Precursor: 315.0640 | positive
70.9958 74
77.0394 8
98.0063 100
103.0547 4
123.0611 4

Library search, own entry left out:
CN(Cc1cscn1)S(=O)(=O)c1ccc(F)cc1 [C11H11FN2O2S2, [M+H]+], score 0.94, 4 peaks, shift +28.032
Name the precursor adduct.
[M+H]+
Empirical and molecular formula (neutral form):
C13H15FN2O2S2
Mass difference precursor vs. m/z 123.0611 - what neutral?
C5H8N2O2S2
What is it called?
4-fluoro-N,3,5-trimethyl-N-[(1,3-thiazol-4-yl)methyl]benzene-1-sulfonamide
Give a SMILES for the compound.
Cc1cc(S(=O)(=O)N(C)Cc2cscn2)cc(C)c1F
MS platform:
Bruker timsTOF Pro 2
Which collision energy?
60 eV
CCS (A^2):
171.4
